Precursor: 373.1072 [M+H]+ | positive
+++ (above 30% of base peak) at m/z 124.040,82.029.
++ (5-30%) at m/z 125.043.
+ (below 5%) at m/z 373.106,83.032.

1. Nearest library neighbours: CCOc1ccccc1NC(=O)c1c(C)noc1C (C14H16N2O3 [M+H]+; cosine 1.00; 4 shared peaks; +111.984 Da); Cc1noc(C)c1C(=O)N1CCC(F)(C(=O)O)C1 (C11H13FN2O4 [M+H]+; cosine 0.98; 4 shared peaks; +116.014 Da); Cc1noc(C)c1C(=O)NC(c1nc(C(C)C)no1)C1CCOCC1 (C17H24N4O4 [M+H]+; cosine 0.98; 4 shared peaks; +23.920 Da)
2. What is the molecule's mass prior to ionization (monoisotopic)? 372.0989
3. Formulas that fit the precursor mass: C18H17ClN4O3 (+2.7 ppm), C14H23Cl2FN2O4 (-5.3 ppm), C8H20F4N6O2S2 (-7.0 ppm); 142 CHNOPSFCl formulas within 10 ppm
4. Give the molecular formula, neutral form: C18H17ClN4O3
5. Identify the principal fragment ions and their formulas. 124.040 C6H6NO2+; 82.029 C4H4NO+
6. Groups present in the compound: amide, benzene ring, aryl chloride
7. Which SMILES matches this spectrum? Cc1noc(C)c1C(=O)N(Cc1nnc(-c2ccc(Cl)cc2)o1)C1CC1
8. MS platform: Bruker timsTOF Pro 2
9. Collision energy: stepped 20/40/60 eV
10. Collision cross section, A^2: 190.0
